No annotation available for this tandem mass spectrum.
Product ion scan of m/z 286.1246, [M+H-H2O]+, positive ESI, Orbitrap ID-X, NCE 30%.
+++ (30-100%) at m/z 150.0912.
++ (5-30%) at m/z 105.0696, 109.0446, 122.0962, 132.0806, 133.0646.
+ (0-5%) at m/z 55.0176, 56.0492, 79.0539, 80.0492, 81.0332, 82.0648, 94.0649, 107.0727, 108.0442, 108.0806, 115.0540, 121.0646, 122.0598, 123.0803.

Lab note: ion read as [M+H-H2O]+, so M = 286.1246 + 17.0033 = 303.1279 Da.
Mass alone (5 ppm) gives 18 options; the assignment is C17H18FNO3, error +2.7 ppm, RDBE 9.
Working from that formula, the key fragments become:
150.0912 C9H12NO+, loss of C8H5FO
133.0646 C9H9O+, loss of C8H8FNO
132.0806 C9H10N+, loss of C8H7FO2
122.0962 C8H12N+, loss of C9H5FO2
109.0446 C7H6F+, loss of C10H11NO2; fluorobenzyl
105.0696 C8H9+, loss of C9H8FNO2
Fragment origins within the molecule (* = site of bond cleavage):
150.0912 *NCC(*)(c1ccco1)C1CC1
133.0646 *CC(*)(c1ccco1)C1CC1
109.0446 *Cc1ccc(F)cc1
Conclusion: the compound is O=C(Cc1ccc(F)cc1)NCC(O)(c1ccco1)C1CC1, formula C17H18FNO3.
Without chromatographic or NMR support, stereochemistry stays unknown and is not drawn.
